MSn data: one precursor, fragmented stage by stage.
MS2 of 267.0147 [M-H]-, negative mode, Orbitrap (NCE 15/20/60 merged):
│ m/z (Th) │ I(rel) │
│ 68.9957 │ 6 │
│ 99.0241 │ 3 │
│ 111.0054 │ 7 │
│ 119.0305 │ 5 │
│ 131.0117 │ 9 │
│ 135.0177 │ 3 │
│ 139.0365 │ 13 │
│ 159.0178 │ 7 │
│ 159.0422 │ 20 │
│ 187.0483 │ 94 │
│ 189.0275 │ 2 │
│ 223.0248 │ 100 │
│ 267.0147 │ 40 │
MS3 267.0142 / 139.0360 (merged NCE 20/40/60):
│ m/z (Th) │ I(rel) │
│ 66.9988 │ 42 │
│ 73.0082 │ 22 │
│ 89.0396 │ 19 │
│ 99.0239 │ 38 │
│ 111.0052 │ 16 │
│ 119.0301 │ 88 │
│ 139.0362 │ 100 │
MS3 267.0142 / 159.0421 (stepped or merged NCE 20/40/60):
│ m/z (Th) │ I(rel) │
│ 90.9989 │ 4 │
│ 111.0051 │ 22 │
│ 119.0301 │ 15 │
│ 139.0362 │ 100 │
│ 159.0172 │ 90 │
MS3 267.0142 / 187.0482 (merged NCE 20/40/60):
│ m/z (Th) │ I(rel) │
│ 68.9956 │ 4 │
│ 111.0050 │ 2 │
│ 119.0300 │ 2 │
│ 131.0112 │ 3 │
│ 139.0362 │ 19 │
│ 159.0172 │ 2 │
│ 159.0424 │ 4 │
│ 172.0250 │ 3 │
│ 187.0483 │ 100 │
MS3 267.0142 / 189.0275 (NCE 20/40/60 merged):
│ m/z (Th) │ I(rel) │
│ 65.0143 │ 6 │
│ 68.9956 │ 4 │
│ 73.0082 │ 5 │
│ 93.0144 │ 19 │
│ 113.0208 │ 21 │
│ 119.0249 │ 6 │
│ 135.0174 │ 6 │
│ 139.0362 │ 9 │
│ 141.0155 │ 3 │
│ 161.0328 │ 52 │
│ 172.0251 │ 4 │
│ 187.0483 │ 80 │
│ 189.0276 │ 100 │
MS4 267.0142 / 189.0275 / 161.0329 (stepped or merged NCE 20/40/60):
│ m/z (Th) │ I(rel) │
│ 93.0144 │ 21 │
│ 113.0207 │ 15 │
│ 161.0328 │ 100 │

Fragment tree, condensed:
C9H7ClF3N2O2-, minus CHClO2 gives C8H6F3N2-
C9H7ClF3N2O2-, minus C2H3ClO gives C7H4F3N2O-, minus CO gives C6H4F3N2-
- Neutral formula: C9H8ClF3N2O2
- Predicted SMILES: O=C(O)Cn1nc(C(F)(F)F)c(Cl)c1C1CC1
